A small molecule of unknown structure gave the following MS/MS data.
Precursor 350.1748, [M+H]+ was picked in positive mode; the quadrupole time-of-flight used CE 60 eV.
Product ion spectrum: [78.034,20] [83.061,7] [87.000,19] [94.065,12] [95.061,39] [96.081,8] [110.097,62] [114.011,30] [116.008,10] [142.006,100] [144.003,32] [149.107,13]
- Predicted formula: C17H24ClN5O
- Molecular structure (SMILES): c1(Cl)cc(C(=O)NCC2CCCN(C)C2c2ccnn2C)n(C)c1
